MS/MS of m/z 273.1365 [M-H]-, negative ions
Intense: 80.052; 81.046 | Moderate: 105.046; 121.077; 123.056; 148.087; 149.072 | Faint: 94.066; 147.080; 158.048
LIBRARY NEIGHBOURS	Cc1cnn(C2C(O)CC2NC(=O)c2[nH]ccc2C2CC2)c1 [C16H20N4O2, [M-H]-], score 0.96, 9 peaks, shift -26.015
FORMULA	C14H18N4O2
PRECURSOR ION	C14H17N4O2-
FRAGMENTS	149.072 C8H9N2O-, 148.087 C8H10N3-, 123.056 C6H7N2O-, 121.077 C7H9N2-, 105.046 C6H5N2-, 81.046 C4H5N2-, 80.052 C5H6N-
SMILES	Cc1cnn(C2C(O)CC2NC(=O)c2[nH]ccc2C)c1
INSTRUMENT	Bruker timsTOF Pro 2
COLLISION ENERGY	40 eV
CCS	164.6
